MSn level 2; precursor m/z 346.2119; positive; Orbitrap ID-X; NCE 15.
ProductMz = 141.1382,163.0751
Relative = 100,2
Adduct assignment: [M+H]+. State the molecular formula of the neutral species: C19H27N3O3. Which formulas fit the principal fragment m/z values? 141.1382 C8H17N2+. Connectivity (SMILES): CC1CN2CCCC2CN1C(=O)NCc1ccc2c(c1)OCCCO2.
